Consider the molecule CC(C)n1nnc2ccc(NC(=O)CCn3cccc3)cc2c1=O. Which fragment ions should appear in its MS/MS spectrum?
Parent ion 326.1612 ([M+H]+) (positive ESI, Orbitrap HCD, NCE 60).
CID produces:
strong (>30%): 80.049 [C5H6N+]
medium (5-30%): 107.060 [C6H7N2+] 159.092
weak (<5%): 53.038 122.060 [C7H8NO+] 185.071
